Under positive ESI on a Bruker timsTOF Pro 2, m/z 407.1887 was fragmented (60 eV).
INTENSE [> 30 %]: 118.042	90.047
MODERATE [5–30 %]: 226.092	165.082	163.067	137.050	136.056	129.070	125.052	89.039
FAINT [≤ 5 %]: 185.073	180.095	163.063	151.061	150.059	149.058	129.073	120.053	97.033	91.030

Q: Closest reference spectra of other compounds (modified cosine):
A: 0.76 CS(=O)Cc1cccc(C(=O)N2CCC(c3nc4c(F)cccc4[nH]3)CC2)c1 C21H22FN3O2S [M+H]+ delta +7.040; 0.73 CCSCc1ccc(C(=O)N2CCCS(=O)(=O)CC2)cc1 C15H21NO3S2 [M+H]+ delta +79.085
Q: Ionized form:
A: [M+H]+
Q: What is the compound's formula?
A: C23H23FN4O2
Q: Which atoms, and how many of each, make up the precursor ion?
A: C23H24FN4O2+
Q: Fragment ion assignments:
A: 165.082 C9H10FN2+, 163.067 C9H8FN2+, 137.050 C7H6FN2+, 136.056 C8H7FN+, 125.052 C6H6FN2+, 97.033 C5H4FN+
Q: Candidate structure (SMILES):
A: C1(NC(=O)c2cccc(COc3ccc(C)nc3)c2)CCN(c2ncccc2F)C1
